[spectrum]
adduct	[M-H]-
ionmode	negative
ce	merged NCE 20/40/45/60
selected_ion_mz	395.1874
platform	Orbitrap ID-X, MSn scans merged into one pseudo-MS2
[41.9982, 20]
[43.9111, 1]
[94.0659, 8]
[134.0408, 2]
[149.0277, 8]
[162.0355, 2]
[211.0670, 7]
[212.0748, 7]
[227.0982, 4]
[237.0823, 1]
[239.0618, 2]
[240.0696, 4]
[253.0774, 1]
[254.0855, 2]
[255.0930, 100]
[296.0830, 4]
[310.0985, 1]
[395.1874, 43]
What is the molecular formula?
C22H25FN4O2
Formula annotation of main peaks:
227.0982 C14H12FN2-; 212.0748 C13H9FN2-; 211.0670 C13H8FN2-; 94.0659 C6H8N-; 41.9982 CNO-
Motif-indicating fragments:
41.9982 = cyanate
What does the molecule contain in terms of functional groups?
amide; lactam; tertiary amine; benzene ring; pyrrolidine; aryl fluoride
Structural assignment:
Cc1[nH]c(C=C2C(=O)Nc3ccc(F)cc32)c(C)c1C(=O)NCCN1CCCC1
Name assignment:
Toceranib
